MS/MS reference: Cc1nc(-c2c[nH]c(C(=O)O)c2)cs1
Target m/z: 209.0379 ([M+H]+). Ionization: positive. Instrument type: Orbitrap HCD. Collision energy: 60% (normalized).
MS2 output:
#mass/charge|INTENSITY %|annotation
44.9793|14|
70.9948|4|
78.0337|16|C5H4N+
80.0493|6|
94.9948|54|
96.0442|4|C5H6NO+
112.0214|10|
122.0057|100|
136.0214|50|
150.0008|7|
163.0324|30|C8H7N2S+
191.0272|9|C9H7N2OS+
